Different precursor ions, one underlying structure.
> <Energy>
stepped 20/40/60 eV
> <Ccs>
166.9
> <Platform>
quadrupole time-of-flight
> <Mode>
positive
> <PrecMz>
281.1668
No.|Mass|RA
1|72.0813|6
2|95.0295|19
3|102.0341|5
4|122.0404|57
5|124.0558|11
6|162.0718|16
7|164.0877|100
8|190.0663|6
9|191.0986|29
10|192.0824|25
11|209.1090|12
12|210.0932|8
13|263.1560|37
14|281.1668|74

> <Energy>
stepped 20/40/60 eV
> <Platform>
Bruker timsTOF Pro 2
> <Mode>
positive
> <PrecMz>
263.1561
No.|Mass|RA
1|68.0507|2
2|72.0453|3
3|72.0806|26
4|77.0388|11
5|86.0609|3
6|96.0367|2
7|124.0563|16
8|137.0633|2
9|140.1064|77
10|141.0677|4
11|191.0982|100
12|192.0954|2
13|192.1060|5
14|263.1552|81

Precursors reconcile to 280.1595 from 281.1668 as [M+H]+; 280.1594 from 263.1561 as [M+H-H2O]+.
What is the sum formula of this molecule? C15H21FN2O2
Which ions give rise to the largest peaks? from the [M+H-H2O]+ precursor, 191.0982 C11H12FN2+, 140.1064 C8H14NO+, 124.0563 C7H7FN+, 77.0388 C6H5+, 72.0806 C4H10N+
Any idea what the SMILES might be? CC(C)(CO)NC(=O)C1CCN(c2ccccc2F)C1
